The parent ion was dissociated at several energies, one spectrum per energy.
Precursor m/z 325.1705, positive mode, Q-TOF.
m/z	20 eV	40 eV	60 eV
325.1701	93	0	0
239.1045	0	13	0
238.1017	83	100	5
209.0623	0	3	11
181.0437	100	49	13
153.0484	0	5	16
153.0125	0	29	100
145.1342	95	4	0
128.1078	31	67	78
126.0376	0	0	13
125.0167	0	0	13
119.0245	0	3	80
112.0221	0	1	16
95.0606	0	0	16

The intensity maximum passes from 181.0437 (C8H9N2OS+) at low energy to 153.0125 (C6H5N2OS+) at high energy.
Q: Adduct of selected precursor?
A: [M+H]+
Q: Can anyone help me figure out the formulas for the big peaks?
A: 238.1017 C11H16N3OS+; 181.0437 C8H9N2OS+; 153.0484 C7H9N2S+; 153.0125 C6H5N2OS+; 145.1342 C7H17N2O+; 128.1078 C7H14NO+; 126.0376 C6H8NS+; 125.0167 C5H5N2S+
Q: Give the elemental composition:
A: C15H24N4O2S
Q: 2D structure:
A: CCSc1ccc(NC(=O)NC(C)CN2CCOCC2)cn1
